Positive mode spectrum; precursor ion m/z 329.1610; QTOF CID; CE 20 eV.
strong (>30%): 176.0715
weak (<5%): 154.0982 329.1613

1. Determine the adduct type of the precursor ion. [M+H]+
2. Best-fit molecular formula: C17H20N4O3
3. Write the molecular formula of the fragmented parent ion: C17H21N4O3+
4. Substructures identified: amide, lactam, benzene ring, pyrazole
5. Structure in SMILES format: Cc1cc(C)n(CC(=O)NC(C)c2ccc3c(c2)NC(=O)CO3)n1
